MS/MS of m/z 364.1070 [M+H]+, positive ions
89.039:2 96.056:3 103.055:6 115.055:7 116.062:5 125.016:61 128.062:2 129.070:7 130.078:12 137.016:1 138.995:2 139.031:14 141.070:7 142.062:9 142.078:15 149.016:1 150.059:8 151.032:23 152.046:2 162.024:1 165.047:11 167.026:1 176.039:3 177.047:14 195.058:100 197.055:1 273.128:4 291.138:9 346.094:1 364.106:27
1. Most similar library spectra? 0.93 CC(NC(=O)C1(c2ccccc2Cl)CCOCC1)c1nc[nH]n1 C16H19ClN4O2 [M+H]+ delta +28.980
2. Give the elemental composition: C17H18ClN3O4
3. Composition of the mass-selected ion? C17H19ClN3O4+
4. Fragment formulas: 195.058 C11H12ClO+, 151.032 C9H8Cl+, 125.016 C7H6Cl+
5. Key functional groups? carboxylic acid, amide, benzene ring, pyrazole, aryl chloride
6. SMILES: O=C(O)Cn1ccc(NC(=O)C2(c3ccccc3Cl)CCOCC2)n1
7. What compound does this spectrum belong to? 2-{3-[4-(2-chlorophenyl)oxane-4-amido]-1H-pyrazol-1-yl}acetic acid
8. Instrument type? Bruker timsTOF Pro 2
9. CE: stepped 20/40/60 eV
10. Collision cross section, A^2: 184.7
